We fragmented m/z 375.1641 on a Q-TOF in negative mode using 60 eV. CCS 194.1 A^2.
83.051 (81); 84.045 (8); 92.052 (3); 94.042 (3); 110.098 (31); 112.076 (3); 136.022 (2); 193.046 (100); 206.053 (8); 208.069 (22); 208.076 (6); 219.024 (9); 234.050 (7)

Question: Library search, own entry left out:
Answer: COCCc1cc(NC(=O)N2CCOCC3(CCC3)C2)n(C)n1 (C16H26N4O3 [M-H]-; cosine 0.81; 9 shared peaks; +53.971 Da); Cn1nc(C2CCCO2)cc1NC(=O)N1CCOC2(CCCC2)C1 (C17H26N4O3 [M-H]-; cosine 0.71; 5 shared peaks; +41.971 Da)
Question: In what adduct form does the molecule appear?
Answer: [M-H]-
Question: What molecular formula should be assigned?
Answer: C19H22F2N4O2
Question: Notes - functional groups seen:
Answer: urea; benzene ring; pyrazole; aryl fluoride
Question: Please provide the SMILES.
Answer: Cn1nc(-c2ccc(F)cc2F)cc1NC(=O)N1CCOCC2(CCC2)C1
